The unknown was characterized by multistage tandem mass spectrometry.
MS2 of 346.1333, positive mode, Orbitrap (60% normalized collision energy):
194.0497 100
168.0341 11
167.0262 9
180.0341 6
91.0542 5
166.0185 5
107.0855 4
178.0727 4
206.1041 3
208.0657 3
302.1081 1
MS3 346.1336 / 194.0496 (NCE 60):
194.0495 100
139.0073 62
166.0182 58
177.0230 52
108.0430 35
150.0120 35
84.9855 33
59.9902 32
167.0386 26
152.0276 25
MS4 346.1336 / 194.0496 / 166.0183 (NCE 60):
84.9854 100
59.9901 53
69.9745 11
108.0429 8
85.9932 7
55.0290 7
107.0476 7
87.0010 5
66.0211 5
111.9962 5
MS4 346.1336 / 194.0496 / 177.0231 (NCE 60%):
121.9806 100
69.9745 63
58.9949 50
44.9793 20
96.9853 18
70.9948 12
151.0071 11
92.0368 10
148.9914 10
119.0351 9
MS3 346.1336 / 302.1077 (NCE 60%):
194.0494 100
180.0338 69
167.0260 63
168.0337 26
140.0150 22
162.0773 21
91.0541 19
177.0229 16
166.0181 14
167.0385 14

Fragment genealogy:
C16H20N5O2S+, minus C9H12O2 gives C7H8N5S+, minus C2H4 gives C5H4N5S+
C16H20N5O2S+, minus C9H12O2 gives C7H8N5S+, minus H3N gives C7H5N4S+
C16H20N5O2S+, minus C2H4O gives C14H16N5OS+
adduct: [M+H]+
formula: C16H19N5O2S
smiles: Cc1ccc(OCCn2c(SCCO)nc3c(N)ncnc32)cc1
